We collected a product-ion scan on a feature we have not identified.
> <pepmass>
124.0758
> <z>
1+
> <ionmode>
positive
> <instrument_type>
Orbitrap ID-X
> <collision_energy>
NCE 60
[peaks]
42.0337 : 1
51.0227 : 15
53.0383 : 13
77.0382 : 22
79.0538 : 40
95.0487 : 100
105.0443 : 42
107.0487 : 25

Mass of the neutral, [M+H]+ basis: 124.0758 - 1.0073 = 123.0685 Da
Of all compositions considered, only C7H9NO agrees within 5 ppm (error +0.9 ppm, RDBE 4).
Fragments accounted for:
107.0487 C7H7O+, loss of ammonia (H3N)
95.0487 C6H7O+, loss of CH3N
79.0538 C6H7+, loss of CH3NO
77.0382 C6H5+, loss of CH5NO; phenyl
Fragmentation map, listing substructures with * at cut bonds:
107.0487 *Cc1ccccc1O
95.0487 *c1ccccc1O
79.0538 *c1ccccc1*
77.0382 *c1ccccc1*
Result: 2-(Aminomethyl)phenol | C7H9NO | NCc1ccccc1O
Which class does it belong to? Benzene and substituted derivatives
